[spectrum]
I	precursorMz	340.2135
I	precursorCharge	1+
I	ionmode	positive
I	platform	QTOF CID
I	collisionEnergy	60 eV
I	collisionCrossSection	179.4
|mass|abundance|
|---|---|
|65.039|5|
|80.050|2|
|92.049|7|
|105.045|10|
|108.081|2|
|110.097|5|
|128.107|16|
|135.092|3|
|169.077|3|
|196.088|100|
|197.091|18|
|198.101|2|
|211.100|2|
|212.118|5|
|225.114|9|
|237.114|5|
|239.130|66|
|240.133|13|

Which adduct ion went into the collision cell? [M+H]+. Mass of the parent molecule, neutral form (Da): 339.2059. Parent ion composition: C19H26N5O+. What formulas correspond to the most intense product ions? 239.130 C14H15N4+, 237.114 C14H13N4+, 225.114 C13H13N4+, 212.118 C13H14N3+, 196.088 C12H10N3+, 128.107 C7H14NO+, 110.097 C7H12N+, 65.039 C5H5+. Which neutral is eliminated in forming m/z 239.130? C5H11NO. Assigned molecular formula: C19H25N5O. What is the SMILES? OC1CCN(CCNc2nc(-c3cccnc3)nc3c2CCC3)CC1. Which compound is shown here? 1-(2-{[2-(pyridin-3-yl)-5H,6H,7H-cyclopenta[d]pyrimidin-4-yl]amino}ethyl)piperidin-4-ol.
